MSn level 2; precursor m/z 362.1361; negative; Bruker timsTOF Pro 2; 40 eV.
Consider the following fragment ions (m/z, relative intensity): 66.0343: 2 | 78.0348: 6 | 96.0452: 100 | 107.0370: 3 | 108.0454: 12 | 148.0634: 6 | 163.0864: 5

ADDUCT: [M+HCOO]-
FRAGMENTS: 163.0864 C9H11N2O-, 108.0454 C6H6NO-, 96.0452 C5H6NO-, 78.0348 C5H4N-
FORMULA: C16H19N3O4
GROUPS: methoxy, urea, pyridine, furan
SMILES: COc1ccc(C2OCCC2NC(=O)NCc2ccco2)cn1
NAME: 1-[(furan-2-yl)methyl]-3-[(2R,3S)-2-(6-methoxypyridin-3-yl)oxolan-3-yl]urea
